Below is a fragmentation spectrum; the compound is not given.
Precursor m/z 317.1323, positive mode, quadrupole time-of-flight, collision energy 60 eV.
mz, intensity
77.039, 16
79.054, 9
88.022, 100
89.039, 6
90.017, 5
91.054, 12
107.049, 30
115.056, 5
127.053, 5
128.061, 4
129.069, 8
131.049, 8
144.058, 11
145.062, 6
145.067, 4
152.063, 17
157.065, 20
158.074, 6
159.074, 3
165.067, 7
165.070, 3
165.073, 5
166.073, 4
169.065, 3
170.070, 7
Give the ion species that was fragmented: [M+H-NH3]+
Formula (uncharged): C17H23N3O2S
Which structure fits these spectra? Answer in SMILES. NC1CC2(CCN(C(=O)C3CSCN3)CC2)Oc2ccccc21
